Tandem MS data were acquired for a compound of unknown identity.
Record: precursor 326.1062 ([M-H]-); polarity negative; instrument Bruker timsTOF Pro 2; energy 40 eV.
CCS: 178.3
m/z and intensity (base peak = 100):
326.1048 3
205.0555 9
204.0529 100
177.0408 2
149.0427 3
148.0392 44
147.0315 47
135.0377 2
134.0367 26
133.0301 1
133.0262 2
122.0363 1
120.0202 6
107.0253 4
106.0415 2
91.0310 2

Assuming [M-H]-, what neutral mass results? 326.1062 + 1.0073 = 327.1135 Da.
Mass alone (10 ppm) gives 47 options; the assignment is C16H14FN5O2, error +1.0 ppm, RDBE 12.
Explaining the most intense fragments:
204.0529 C8H6N5O2-, loss of C8H7F
147.0315 C6H3N4O-, loss of C10H10FNO
120.0202 C5H2N3O-, loss of C11H11FN2O
Bond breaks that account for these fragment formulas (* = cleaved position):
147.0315 *c1nn(C)c2c(=O)[nH]cnc12
The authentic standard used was 3-[3-(2-fluorophenyl)azetidine-1-carbonyl]-1-methyl-1H,6H,7H-pyrazolo[4,3-d]pyrimidin-7-one, C16H14FN5O2, SMILES Cn1nc(C(=O)N2CC(c3ccccc3F)C2)c2nc[nH]c(=O)c21.
